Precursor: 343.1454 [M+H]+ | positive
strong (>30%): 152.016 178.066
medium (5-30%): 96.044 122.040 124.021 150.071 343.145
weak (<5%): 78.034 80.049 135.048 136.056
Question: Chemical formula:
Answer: C19H19FN2O3
Question: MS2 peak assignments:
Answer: 178.066 C10H9FNO+; 150.071 C9H9FN+; 122.040 C7H5FN+
Question: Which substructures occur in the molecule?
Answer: amide, lactam, benzene ring, aryl fluoride
Question: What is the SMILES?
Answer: C(=O)(COc1ccccc1C)NC1CC(=O)N(c2ccc(F)cc2)C1
Question: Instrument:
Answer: Orbitrap ID-X
Question: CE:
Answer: stepped or merged NCE 20/30/60
